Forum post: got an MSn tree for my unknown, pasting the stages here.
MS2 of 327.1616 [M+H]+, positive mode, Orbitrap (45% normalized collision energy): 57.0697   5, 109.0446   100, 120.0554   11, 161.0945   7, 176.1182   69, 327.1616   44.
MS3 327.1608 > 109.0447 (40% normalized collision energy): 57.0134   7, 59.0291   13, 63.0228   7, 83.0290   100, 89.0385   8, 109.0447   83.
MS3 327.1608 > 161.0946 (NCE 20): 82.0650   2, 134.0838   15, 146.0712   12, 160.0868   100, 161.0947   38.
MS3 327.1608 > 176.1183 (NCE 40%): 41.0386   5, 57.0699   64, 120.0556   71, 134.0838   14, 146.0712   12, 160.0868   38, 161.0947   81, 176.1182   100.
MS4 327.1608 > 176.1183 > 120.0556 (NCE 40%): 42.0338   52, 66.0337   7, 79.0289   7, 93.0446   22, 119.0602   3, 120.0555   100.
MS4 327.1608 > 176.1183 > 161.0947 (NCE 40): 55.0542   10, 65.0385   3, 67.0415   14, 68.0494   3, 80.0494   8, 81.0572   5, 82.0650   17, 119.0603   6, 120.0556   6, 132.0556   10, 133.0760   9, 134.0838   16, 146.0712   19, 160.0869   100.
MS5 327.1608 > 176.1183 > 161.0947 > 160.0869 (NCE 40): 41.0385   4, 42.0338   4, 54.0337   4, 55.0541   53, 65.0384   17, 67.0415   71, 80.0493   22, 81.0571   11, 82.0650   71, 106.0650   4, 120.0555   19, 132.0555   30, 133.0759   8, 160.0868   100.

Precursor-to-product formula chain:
C18H20FN4O+ -(C11H14N4O)-> C7H6F+
C18H20FN4O+ -(C9H9FNO)-> C9H11N3+
C18H20FN4O+ -(C8H6FNO)-> C10H14N3+ -(C4H8)-> C6H6N3+
C18H20FN4O+ -(C8H6FNO)-> C10H14N3+ -(CH3)-> C9H11N3+ -(H)-> C9H10N3+
What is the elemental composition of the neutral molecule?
C18H19FN4O
Report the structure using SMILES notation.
CC(C)(C)c1cn2nc(C(=O)NCc3ccccc3F)ccc2n1
Q: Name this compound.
2-tert-butyl-N-[(2-fluorophenyl)methyl]imidazo[1,2-b]pyridazine-6-carboxamide
